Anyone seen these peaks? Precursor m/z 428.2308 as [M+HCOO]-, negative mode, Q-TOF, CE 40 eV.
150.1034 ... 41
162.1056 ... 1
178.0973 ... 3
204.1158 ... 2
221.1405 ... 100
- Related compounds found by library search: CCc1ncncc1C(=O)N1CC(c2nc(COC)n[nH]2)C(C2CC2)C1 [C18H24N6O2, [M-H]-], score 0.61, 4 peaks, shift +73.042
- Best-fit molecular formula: C21H29N5O2
- Can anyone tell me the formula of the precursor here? C22H30N5O4-
- Identify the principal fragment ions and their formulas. 221.1405 C11H17N4O-; 178.0973 C9H12N3O-; 150.1034 C8H12N3-
- SMILES: CCc1cccc(CNC(=O)N2CC(CNC(C)=O)C(c3cncn3C)C2)c1
